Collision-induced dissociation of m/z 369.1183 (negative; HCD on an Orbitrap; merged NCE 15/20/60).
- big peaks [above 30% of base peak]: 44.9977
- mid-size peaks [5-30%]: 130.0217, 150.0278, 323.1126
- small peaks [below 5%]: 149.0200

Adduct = [M+HCOO]-
Neutral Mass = 324.1198
Formula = C15H15F3N4O
Fragments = 323.1126 C15H14F3N4O-, 150.0278 C4H3F3N3-, 130.0217 C4H2F2N3-
Smiles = Nc1cn(Cc2ccc(C(=O)NC3CC3)cc2)nc1C(F)(F)F
